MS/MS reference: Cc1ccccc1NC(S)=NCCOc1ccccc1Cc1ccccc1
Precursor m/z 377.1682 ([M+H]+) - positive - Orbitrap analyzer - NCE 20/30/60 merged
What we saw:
44.049 32
91.054 15
108.081 6
133.076 30
150.037 9
193.079 100
228.138 39
377.168 25
